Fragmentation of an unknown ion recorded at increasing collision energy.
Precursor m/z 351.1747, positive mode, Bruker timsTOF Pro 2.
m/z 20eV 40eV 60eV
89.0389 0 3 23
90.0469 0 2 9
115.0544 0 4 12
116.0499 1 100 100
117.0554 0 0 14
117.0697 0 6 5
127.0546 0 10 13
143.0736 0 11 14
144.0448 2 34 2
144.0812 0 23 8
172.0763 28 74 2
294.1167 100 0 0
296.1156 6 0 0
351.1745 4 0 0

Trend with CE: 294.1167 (C15H20NO3S+) dominant early, 116.0499 (C8H6N+) dominant late.
ADDUCT	[M+H]+
FORMULA	C18H26N2O3S
NAME	N-cyclopropyl-4-[(N-cyclopropylbutane-1-sulfonamido)methyl]benzamide
SMILES	CCCCS(=O)(=O)N(Cc1ccc(C(=O)NC2CC2)cc1)C1CC1
